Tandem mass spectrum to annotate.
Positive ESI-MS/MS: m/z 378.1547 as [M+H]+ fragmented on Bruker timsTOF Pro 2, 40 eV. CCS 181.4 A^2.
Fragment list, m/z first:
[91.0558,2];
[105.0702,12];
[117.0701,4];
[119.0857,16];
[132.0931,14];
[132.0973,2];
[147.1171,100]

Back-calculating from [M+H]+, 378.1547 - 1.0073 yields a neutral mass of 377.1474 Da.
Formula: C20H24FNO3S, +3.5 ppm, RDBE 9 (one of 92 candidates at 10 ppm).
Interpreting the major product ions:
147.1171 C11H15+, loss of C9H10FNO3S
132.0931 C10H12+, loss of C10H13FNO3S
119.0857 C9H11+, loss of C11H14FNO3S
117.0701 C9H9+, loss of C11H16FNO3S
Compound: CC(C(=O)Nc1ccccc1F)S(=O)(=O)Cc1ccc(C(C)(C)C)cc1; Formula: C20H24FNO3S
A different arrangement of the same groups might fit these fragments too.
